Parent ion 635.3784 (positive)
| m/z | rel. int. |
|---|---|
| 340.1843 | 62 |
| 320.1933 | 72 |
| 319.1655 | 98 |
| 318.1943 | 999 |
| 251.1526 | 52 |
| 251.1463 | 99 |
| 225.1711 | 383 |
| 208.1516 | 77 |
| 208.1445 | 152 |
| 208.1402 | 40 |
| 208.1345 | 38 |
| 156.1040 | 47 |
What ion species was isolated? [2M+H]+. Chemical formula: C16H23N5O2. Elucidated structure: Cn1nc(CC2CCCCC2NC(=O)c2ccc[nH]2)n(C)c1=O. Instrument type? Bruker timsTOF Pro 2. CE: stepped 20/40/60 eV.
